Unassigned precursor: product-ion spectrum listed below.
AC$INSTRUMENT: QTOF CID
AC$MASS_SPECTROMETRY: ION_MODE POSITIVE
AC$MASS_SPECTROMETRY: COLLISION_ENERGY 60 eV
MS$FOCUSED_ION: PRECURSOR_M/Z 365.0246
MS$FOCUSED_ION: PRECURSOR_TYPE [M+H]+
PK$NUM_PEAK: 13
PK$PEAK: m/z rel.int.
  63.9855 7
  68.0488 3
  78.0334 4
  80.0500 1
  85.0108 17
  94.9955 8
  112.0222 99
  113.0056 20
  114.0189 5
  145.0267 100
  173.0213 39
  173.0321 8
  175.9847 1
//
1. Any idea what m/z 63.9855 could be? H2NOS+
2. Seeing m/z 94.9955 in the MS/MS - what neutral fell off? C8H9F3N2O3S
3. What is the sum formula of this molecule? C13H11F3N2O3S2
4. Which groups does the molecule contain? amide; sulfonamide; benzene ring; thiophene; trifluoromethyl
5. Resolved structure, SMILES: NS(=O)(=O)c1ccc(CNC(=O)c2cccc(C(F)(F)F)c2)s1
